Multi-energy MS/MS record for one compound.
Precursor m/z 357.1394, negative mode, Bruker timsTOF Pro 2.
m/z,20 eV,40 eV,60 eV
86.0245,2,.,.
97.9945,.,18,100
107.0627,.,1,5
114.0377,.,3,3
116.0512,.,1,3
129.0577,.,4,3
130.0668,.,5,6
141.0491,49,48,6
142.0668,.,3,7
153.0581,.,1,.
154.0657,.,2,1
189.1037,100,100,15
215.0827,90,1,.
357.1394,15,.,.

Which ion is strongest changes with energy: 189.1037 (C11H13N2O-) at the low end, 97.9945 (C3H2N2S-) at the high end.
1. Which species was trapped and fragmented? [M-H]-
2. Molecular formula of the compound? C18H22N4O2S
3. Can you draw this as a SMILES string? CCCc1cnc(NC(=O)NC(CO)Cc2c[nH]c3ccccc23)s1
